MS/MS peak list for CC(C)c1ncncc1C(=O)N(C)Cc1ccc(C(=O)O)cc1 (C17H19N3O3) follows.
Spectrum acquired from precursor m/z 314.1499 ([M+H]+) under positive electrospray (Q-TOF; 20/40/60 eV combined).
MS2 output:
+++, >30%: 107.0496, 135.0445, 149.0713, 296.1398, 314.1505
++, 5-30%: 77.0391, 94.0656, 119.0608, 121.0765, 131.0609, 151.0871, 166.0867
+, <5%: 96.0814, 104.0500, 122.0606
Collision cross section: 175.0
